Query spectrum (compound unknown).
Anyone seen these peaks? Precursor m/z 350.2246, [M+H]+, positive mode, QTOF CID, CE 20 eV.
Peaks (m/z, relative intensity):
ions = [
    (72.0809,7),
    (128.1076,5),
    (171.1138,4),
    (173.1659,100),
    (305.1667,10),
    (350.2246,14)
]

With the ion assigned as [M+H]+, the free molecule has mass 350.2246 - 1.0073 = 349.2173.
23 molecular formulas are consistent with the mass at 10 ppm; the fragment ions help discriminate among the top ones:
C12H28FN9S +0.2 ppm, 100%
C16H29F2N3O3 -1.1 ppm, 100%
C19H28FN3O2 +2.2 ppm, 100%
C11H27N9O4 -3.7 ppm, 100%
C12H25F2N9O +6.6 ppm, 100%
Explained-intensity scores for C19H28FN3O2 and C11H27N9O4 are indistinguishable; the molecular formula is C19H28FN3O2 (+2.2 ppm, RDBE 7).
Working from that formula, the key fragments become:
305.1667 C17H22FN2O2+, loss of dimethylamine or ethylamine (C2H7N)
173.1659 C9H21N2O+, loss of C10H8FNO
171.1138 C8H15N2O2+, loss of C11H14FN
128.1076 C7H14NO+, loss of C12H15FN2O
72.0809 C4H10N+, loss of C15H19FN2O2
Identity: 3-[2-(dimethylamino)ethyl]-1-(4-fluoro-2,3-dihydro-1H-inden-1-yl)-3-[(oxolan-2-yl)methyl]urea, C19H28FN3O2, structure CN(C)CCN(CC1CCCO1)C(=O)NC1CCc2c(F)cccc21.
